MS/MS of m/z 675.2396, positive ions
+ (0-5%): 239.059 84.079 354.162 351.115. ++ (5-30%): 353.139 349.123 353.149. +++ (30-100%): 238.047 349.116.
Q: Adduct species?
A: [2M+Na]+
Q: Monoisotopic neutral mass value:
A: 326.1267
Q: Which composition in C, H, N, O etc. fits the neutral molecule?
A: C18H18N2O4
Q: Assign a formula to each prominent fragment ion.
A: 349.116 C18H18N2NaO4+, 238.047 C12H9NNaO3+
Q: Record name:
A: 1-(4-phenoxypyridine-2-carbonyl)piperidine-2-carboxylic acid
Q: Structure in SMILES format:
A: c1(Oc2ccnc(C(=O)N3CCCCC3C(=O)O)c2)ccccc1
Q: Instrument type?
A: Bruker timsTOF Pro 2
Q: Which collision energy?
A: stepped 20/40/60 eV
Q: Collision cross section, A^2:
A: 266.0
